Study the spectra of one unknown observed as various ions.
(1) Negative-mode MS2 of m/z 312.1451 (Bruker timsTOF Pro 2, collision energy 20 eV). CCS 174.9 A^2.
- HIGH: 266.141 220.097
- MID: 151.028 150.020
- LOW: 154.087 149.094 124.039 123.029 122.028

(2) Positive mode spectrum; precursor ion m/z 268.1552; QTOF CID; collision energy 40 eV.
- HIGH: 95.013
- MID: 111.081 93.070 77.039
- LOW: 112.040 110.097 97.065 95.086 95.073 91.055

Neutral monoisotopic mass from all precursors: 267.1469 from 312.1451 as [M+HCOO]-; 267.1479 from 268.1552 as [M+H]+.
formula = C14H21NO4
fragments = from the [M+HCOO]- precursor, 266.141 C14H20NO4-, 220.097 C12H14NO3-, 151.028 C7H5NO3-, 150.020 C7H4NO3-
smiles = CCOC1CC(O)(CNC(=O)c2ccoc2)C1(C)C
name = N-[(3-ethoxy-1-hydroxy-2,2-dimethylcyclobutyl)methyl]furan-3-carboxamide
